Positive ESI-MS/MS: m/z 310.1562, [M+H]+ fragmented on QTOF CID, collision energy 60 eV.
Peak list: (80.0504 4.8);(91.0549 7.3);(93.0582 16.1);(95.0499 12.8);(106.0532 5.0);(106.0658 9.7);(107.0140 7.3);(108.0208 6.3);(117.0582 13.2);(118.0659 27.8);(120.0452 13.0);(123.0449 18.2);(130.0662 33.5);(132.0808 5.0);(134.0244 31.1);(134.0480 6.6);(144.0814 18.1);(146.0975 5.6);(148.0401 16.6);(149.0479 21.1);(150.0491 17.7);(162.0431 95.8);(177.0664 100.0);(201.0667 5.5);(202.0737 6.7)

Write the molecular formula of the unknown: C18H19N3O2
Write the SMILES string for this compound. COc1ccc2oc(N3CCC(Cc4ccncc4)C3)nc2c1
